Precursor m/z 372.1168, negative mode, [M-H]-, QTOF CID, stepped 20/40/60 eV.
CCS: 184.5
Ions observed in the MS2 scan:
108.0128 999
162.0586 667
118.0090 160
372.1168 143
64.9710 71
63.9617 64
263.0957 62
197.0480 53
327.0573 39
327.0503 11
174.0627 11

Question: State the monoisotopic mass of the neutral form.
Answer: 373.1227
Question: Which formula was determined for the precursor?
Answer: C16H23ClN3O3S-
Question: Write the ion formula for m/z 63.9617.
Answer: O2S-
Question: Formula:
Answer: C16H24ClN3O3S
Question: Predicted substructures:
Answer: sulfonamide, urea, benzene ring, piperidine, aryl chloride
Question: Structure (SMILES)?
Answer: CN(C)S(=O)(=O)C1CCCN(C(=O)NCCc2cccc(Cl)c2)C1
